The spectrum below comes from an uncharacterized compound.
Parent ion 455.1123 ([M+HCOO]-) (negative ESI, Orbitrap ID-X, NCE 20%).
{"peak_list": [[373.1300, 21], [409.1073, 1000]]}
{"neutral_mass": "410.1146", "precursor_ion": "C22H20ClN4O5-", "fragments": "409.1073 C21H18ClN4O3-", "neutral_losses": "CH2O2 (formic acid from the adduct) to 409.1073", "formula": "C21H19ClN4O3", "rdbe": "14", "groups": "amide; benzene ring; aryl chloride", "smiles": "CC(=O)Nc1cccc(C(C)=NNC(=O)c2c(-c3ccccc3Cl)noc2C)c1"}
